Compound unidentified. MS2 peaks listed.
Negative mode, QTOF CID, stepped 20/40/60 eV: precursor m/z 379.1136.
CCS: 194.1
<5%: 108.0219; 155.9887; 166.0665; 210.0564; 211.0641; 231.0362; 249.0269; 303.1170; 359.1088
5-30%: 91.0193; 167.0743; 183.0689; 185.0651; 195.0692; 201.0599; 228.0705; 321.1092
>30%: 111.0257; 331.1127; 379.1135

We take [M-H]-, so the intact neutral weighs 379.1136 + 1.0073 = 380.1209 Da.
142 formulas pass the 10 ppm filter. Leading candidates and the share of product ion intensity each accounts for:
C18H21FN2O4S +0.7 ppm, 99%
C11H21FN8O2S2 -1.1 ppm, 99%
C17H19F2N4O2P -1.3 ppm, 98%
C18H19ClF2N4O -1.8 ppm, 98%
No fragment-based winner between C18H21FN2O4S and C11H21FN8O2S2; C18H21FN2O4S is assigned (+0.7 ppm, RDBE 9).
Going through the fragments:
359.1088 C18H19N2O4S-, loss of hydrogen fluoride (FH)
331.1127 C17H19N2O3S-, loss of CHFO
321.1092 C16H18FN2O2S-, loss of C2H2O2
111.0257 C6H4FO-, loss of C12H16N2O3S
91.0193 C6H3O-, loss of C12H17FN2O3S
Which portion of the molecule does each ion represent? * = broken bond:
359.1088 *c1ccccc1OCC(=O)Nc1ccc(S(=O)(=O)N(CC)CC)cc1
111.0257 *Oc1ccccc1F
91.0193 *Oc1ccccc1*
Solution: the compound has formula C18H21FN2O4S and SMILES CCN(CC)S(=O)(=O)c1ccc(NC(=O)COc2ccccc2F)cc1.
